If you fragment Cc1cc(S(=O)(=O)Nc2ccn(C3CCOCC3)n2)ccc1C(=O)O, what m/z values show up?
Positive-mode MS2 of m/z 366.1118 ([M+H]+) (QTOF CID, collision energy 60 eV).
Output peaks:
67.055 24 "C5H7+"
83.047 60 "C5H7O+"
96.057 49 "C4H6N3+"
115.057 45
132.069 88 "C8H8N2+"
143.039 59
145.078 100
157.063 49
162.051 73
170.071 50
189.066 99
189.075 47
199.065 38
216.076 39
CCS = 185.8
